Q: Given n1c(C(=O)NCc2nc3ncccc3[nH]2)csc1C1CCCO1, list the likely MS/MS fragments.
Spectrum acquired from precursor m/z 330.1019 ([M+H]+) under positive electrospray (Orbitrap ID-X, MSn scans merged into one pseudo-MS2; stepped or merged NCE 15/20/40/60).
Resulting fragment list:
strong (>30%): 71.0488 132.0553 330.1018
medium (5-30%): 105.0444 200.0375
weak (<5%): 78.0336 199.0534 312.0914
